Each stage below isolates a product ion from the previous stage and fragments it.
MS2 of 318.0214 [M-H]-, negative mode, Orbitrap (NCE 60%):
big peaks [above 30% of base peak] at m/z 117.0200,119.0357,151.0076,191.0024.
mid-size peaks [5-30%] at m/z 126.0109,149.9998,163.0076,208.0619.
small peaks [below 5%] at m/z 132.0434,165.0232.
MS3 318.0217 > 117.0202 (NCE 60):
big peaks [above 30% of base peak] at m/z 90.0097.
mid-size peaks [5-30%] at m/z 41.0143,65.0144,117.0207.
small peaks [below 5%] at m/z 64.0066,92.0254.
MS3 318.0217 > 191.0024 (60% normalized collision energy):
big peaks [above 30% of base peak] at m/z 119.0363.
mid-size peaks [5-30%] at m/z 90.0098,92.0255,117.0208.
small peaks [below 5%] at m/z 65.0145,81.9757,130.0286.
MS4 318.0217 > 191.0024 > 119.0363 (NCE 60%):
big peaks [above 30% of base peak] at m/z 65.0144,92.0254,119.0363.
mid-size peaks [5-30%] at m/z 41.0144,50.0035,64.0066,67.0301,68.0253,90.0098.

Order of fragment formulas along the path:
C13H9ClN5OS- -(C8H8ClNOS)-> C5HN4-
1. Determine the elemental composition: C13H10ClN5OS
2. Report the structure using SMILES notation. O=C(CSc1ncnc2nc[nH]c12)Nc1ccccc1Cl
